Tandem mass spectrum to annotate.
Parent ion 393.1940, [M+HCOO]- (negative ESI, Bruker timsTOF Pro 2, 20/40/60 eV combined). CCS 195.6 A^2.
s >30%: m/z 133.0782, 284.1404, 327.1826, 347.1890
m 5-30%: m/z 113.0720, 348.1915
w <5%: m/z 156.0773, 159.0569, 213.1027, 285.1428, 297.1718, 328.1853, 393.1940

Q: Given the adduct [M+HCOO]-, what is the neutral mass? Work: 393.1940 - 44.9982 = 348.1958 Da.
There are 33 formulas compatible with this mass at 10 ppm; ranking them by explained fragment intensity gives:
C18H25FN4O2 -1.0 ppm, 100%
C21H24N4O +2.3 ppm, 100%
C14H21FN10 +6.7 ppm, 100%
C18H28N4OS -7.4 ppm, 100%
Tie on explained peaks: C18H25FN4O2 vs C21H24N4O. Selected C18H25FN4O2 at -1.0 ppm, RDBE 8.
Reading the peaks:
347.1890 C18H24FN4O2-, loss of formic acid from the adduct (CH2O2)
327.1826 C18H23N4O2-, loss of CH3FO2
297.1718 C17H21N4O-, loss of C2H5FO3
284.1404 C16H18N3O2-, loss of C3H8FNO2
133.0782 C5H10FN2O-, loss of C14H16N2O3
113.0720 C5H9N2O-, loss of C14H17FN2O3
Bond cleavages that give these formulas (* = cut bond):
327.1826 *CCNC(=O)C(C)NC(=O)NCCc1cn(C)c2cc(C)ccc12
284.1404 *C(=O)C(C)NC(=O)NCCc1cn(C)c2cc(C)ccc12
133.0782 *NC(C)C(=O)NCCF
Note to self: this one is Cc1ccc2c(CCNC(=O)NC(C)C(=O)NCCF)cn(C)c2c1, C18H25FN4O2.
